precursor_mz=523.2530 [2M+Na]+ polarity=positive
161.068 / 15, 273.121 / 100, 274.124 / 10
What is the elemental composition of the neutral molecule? C13H18N2O3. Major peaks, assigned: 273.121 C13H18N2NaO3+, 161.068 C7H10N2NaO+. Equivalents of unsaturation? 6. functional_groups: carboxylic acid, amide. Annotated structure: Cc1ccc(C(=O)NC(C)(C(=O)O)C2CC2)n1C. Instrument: Bruker timsTOF Pro 2. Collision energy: 20 eV. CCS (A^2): 229.0.
